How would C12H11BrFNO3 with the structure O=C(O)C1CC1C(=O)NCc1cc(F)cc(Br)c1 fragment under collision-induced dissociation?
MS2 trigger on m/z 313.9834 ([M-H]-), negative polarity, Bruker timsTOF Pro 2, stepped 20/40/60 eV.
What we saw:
78.920; I=100 / 190.068; I=6 / 269.994; I=85 / 295.973; I=13 / 313.984; I=82
Ion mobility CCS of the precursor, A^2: 164.2
